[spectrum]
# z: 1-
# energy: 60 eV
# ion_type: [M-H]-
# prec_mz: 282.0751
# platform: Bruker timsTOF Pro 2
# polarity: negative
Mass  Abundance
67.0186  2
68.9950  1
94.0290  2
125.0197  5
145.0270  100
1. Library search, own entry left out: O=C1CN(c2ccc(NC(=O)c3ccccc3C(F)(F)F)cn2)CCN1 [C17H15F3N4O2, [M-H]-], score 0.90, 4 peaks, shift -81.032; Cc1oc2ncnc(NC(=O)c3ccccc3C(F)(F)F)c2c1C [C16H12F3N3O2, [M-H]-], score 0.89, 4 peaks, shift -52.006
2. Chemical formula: C14H12F3NO2
3. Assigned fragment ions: 145.0270 C7H4F3-; 125.0197 C7H3F2-
4. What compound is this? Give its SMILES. CC(NC(=O)c1ccc(C(F)(F)F)cc1)c1ccco1
